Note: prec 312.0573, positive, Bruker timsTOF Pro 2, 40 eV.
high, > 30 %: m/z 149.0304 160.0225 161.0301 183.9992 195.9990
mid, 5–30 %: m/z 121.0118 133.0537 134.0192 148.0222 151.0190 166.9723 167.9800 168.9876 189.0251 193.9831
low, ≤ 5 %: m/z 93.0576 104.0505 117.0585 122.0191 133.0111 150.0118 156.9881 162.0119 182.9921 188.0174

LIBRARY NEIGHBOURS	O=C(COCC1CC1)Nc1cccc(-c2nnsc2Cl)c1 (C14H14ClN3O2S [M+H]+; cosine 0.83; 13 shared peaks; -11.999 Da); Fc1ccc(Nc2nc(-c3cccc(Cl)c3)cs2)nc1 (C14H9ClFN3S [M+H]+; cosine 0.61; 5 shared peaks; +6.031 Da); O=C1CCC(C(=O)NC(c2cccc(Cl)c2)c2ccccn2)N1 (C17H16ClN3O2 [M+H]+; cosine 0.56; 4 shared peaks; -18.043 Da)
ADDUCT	[M+H]+
NEUTRAL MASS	311.0495
FORMULA	C13H14ClN3O2S
FRAGMENTS	117.0585 C8H7N+; 104.0505 C7H6N+; 93.0576 C6H7N+
SMILES	CC(C)OCC(=O)Nc1cccc(-c2nnsc2Cl)c1
